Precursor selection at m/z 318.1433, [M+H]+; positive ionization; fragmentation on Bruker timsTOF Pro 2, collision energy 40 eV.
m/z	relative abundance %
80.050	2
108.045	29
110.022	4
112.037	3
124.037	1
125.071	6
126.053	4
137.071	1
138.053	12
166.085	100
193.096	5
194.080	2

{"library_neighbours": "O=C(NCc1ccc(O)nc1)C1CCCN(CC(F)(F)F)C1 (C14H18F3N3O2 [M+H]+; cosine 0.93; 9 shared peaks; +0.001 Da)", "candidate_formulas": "C14H18F3N3O2 (+2.9 ppm), C9H19N9O2S (-7.0 ppm), C7H15F4N9O (+7.7 ppm), C9H21F2N5O3S (+8.5 ppm), C9H16F5N7 (-8.5 ppm); 39 CHNOPSFCl formulas within 10 ppm", "formula": "C14H18F3N3O2", "name": "N-[(3-hydroxypyridin-2-yl)methyl]-1-(2,2,2-trifluoroethyl)piperidine-3-carboxamide", "smiles": "O=C(NCc1ncccc1O)C1CCCN(CC(F)(F)F)C1"}
